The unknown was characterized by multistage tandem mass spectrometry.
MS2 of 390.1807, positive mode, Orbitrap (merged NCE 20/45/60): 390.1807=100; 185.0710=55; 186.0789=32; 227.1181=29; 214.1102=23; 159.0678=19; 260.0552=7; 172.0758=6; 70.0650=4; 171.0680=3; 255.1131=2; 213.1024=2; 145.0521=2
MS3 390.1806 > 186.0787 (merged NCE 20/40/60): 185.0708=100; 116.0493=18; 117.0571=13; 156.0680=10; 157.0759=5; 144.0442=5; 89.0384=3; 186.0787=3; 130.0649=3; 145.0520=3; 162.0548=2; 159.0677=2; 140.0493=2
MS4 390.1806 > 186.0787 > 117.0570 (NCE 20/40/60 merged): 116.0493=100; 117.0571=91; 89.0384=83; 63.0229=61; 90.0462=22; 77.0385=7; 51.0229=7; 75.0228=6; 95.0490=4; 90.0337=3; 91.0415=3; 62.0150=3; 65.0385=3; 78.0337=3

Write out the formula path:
C23H24N3O3+ -(C12H14NO2)-> C11H10N2O+ -(C3H3NO)-> C8H7N+
Which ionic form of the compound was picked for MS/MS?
[M+H]+
Molecular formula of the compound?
C23H23N3O3
Compound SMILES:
CC(=O)c1ccc(NC(=O)COc2cccc3ccc(N4CCCC4)nc23)cc1
